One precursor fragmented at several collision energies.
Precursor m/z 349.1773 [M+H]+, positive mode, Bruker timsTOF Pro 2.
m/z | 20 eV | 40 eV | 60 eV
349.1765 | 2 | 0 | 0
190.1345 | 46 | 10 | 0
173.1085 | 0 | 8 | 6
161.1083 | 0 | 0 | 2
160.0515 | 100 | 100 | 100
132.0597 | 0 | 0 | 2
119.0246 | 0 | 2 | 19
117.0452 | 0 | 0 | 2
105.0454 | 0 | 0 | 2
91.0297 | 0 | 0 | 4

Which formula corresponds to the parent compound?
C19H20N6O
Predicted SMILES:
C1CCN2c3ncccc3CN(C(=O)Nc3ccc4nccn4c3)CC12
